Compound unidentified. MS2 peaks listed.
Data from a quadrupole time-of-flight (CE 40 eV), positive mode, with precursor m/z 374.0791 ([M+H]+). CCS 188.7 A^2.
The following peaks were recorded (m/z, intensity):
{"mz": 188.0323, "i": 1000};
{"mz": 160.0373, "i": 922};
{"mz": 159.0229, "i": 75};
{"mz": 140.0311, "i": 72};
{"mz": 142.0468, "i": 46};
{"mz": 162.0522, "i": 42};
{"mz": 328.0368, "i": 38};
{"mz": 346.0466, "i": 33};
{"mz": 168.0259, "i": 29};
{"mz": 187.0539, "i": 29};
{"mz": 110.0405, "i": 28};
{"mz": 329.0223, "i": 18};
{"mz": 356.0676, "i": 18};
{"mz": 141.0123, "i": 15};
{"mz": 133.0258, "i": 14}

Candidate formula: C15H14F3N3O3S. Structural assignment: CCOC(=O)c1sc(NC(=O)c2ccc(C(F)(F)F)nc2C)nc1C.
